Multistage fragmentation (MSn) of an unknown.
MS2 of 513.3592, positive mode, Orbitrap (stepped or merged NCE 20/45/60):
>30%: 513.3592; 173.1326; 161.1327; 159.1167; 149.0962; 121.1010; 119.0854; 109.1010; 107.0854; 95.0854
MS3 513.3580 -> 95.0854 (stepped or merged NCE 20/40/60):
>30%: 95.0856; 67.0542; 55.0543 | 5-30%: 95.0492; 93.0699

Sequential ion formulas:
C32H49O5+ -(C25H38O5)-> C7H11+
Question: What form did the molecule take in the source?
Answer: [M+H]+
Question: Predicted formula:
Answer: C32H48O5
Question: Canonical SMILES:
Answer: CC(=O)OC1CCC2(C)C(CCC3(C)C2C(=O)C=C2C4C(C)C(C)CCC4(C)CCC23C)C1(C)C(=O)O
Question: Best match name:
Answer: AKBA
